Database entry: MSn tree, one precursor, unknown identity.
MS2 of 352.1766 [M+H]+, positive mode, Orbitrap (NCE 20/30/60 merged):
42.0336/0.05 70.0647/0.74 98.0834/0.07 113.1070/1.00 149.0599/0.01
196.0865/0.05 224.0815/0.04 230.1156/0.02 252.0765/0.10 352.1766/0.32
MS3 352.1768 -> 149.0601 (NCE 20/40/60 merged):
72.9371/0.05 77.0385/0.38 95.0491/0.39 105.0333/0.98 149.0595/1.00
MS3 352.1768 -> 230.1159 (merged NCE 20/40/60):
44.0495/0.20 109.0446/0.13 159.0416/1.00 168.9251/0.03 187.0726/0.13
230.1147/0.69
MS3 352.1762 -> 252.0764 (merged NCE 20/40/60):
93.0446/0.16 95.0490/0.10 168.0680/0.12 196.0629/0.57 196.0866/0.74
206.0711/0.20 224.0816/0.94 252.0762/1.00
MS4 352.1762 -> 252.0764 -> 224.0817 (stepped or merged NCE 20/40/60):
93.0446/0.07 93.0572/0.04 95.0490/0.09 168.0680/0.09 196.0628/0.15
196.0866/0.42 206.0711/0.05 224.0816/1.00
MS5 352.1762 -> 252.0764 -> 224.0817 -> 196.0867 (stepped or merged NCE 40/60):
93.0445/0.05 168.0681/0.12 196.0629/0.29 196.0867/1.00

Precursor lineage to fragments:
C19H22N5O2+ -(C7H8NO)-> C12H14N4O+
C19H22N5O2+ -(C5H12N2)-> C14H10N3O2+ -(CO)-> C13H10N3O+ -(CO)-> C12H10N3+
{"formula": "C19H21N5O2", "class": "Benzodiazepines / 1,4-benzodiazepines", "smiles": "c1ccc2c(c1)C(=O)Nc1cccnc1N2C(=O)CN1CCN(C)CC1", "name": "pirenzepine"}
